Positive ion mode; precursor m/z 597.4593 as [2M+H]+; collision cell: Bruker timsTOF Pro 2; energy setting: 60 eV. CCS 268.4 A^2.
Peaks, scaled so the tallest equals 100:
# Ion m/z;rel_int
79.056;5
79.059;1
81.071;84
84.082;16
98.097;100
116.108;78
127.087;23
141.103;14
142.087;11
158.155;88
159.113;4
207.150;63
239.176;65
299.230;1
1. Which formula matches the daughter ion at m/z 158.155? C9H20NO+
2. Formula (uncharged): C16H30N2O3
3. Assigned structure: COC1CCC(NC(=O)NC2CCC(OC(C)C)CC2)C1
